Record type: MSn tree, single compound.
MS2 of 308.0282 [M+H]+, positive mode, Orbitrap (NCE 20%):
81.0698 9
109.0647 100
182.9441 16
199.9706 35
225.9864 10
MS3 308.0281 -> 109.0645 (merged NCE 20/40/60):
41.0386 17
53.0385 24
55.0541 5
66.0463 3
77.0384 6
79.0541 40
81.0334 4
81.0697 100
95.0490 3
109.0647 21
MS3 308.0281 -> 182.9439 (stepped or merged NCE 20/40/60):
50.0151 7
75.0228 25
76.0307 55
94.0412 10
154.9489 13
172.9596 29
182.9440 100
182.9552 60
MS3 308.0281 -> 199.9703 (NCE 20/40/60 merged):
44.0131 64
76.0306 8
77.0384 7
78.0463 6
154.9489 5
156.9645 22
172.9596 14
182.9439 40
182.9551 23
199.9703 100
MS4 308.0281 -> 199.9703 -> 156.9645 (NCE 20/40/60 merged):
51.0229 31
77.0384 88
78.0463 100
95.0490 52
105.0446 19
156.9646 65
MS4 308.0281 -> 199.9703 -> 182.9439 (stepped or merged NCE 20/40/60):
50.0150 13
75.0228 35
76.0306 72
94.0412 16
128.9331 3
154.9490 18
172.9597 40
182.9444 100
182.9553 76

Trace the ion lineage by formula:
C14H15BrNO2+ -(C7H6BrNO)-> C7H9O+
C14H15BrNO2+ -(C7H11NO)-> C7H4BrO+
C14H15BrNO2+ -(C7H8O)-> C7H7BrNO+ -(CHNO)-> C6H6Br+
C14H15BrNO2+ -(C7H8O)-> C7H7BrNO+ -(H3N)-> C7H4BrO+
FORMULA	C14H14BrNO2
SMILES	CC(Cc1ccoc1)NC(=O)c1cccc(Br)c1
NAME	3-bromo-N-[1-(furan-3-yl)propan-2-yl]benzamide
